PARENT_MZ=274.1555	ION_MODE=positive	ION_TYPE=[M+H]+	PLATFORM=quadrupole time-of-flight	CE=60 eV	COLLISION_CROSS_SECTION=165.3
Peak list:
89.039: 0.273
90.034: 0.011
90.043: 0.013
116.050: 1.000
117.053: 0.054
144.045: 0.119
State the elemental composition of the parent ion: C15H20N3O2+. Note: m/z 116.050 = C8H6N+. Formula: C15H19N3O2. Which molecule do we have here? N-[(4-methylmorpholin-2-yl)methyl]-1H-indole-6-carboxamide. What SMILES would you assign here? CN1CCOC(CNC(=O)c2ccc3cc[nH]c3c2)C1.
